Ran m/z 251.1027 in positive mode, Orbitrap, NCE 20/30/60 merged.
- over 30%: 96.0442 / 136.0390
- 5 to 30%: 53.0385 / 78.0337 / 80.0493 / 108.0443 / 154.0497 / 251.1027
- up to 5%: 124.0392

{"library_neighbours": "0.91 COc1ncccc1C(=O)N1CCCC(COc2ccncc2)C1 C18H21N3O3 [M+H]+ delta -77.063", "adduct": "[M+H]+", "candidate_formulas": "C12H14N2O4 (+0.3 ppm), C10H16F2N2OS (+1.1 ppm), C12H20ClFS (-1.6 ppm), C7H15ClN6O2 (+3.7 ppm), C9H15FN2O5 (-4.3 ppm)", "formula": "C12H14N2O4", "fragments": "136.0390 C7H6NO2+; 96.0442 C5H6NO+; 80.0493 C5H6N+; 78.0337 C5H4N+; 53.0385 C4H5+", "smiles": "O(C)c1ncccc1C(=O)N1CCC(C(=O)O)C1"}
